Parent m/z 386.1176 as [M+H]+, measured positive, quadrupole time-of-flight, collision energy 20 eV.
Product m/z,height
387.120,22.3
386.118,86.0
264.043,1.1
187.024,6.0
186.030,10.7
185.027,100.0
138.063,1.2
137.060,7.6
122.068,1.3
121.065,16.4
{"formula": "C19H19N3O4S", "rdbe": "12", "smiles": "O=S(=O)(Nc1nnc(-c2ccc3c(c2)CCC3)o1)c1ccc(OC)cc1C"}
